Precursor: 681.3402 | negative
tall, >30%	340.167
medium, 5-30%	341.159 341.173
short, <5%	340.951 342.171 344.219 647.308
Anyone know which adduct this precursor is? [2M-H]-. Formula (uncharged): C19H23N3O3. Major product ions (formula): 340.167 C19H22N3O3-. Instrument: Bruker timsTOF Pro 2. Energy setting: 20 eV. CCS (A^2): 263.4.
